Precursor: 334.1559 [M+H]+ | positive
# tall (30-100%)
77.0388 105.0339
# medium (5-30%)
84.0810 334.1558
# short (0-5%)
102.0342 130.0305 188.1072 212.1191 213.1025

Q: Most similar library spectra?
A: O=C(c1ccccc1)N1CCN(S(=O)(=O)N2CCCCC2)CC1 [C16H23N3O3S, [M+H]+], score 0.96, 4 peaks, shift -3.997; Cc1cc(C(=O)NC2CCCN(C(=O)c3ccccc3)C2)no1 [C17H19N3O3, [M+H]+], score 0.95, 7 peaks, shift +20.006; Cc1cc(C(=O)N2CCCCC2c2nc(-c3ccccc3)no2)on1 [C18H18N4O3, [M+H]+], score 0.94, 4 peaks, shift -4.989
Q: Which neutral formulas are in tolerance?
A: C17H20FN3O3 (-0.7 ppm), C20H19N3O2 (+2.7 ppm), C10H25FN3O6P (+6.4 ppm); 48 CHNOPSFCl formulas within 10 ppm
Q: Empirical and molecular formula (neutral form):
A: C20H19N3O2
Q: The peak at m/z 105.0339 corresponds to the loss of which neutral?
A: C13H15N3O
Q: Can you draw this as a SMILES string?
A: N#Cc1cccc(C(=O)NC2CCCN(C(=O)c3ccccc3)C2)c1
Q: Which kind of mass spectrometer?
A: Bruker timsTOF Pro 2
Q: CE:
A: stepped 20/40/60 eV
Q: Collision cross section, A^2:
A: 185.1
